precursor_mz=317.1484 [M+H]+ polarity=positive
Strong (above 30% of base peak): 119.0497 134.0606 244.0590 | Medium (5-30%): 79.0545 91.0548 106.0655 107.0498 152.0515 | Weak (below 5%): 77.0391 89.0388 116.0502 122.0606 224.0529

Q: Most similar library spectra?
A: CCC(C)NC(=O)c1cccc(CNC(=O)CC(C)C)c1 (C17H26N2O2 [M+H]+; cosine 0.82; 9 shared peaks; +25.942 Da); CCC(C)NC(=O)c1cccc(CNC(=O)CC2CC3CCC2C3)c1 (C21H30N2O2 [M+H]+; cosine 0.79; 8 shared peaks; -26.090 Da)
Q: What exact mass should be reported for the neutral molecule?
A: 316.1399
Q: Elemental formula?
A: C15H19F3N2O2
Q: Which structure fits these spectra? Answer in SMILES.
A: CCC(C)NC(=O)c1cccc(CNC(=O)CC(F)(F)F)c1
Q: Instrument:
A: Bruker timsTOF Pro 2
Q: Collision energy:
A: 40 eV
Q: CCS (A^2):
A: 169.2
